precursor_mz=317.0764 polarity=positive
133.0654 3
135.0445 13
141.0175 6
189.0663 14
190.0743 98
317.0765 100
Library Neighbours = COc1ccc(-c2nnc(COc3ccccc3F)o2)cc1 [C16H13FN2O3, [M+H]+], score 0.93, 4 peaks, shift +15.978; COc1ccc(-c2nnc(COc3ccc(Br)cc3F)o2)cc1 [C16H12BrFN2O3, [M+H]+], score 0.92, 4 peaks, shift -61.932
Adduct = [M+H]+
Candidate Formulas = C16H13FN2O2S (+3.0 ppm), C15H15ClF2O3 (+4.3 ppm), C14H15F2O4P (+4.8 ppm), C13H17ClF4S (+4.9 ppm); 77 CHNOPSFCl formulas within 10 ppm
Formula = C16H13FN2O2S
Fragments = 190.0743 C10H10N2O2+; 189.0663 C10H9N2O2+; 141.0175 C7H6FS+
Groups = methoxy; thioether; benzene ring; aryl fluoride
Name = 2-{[(4-fluorophenyl)sulfanyl]methyl}-5-(4-methoxyphenyl)-1,3,4-oxadiazole
Smiles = COc1ccc(-c2nnc(CSc3ccc(F)cc3)o2)cc1
Instrument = Bruker timsTOF Pro 2
Collision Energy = 20 eV
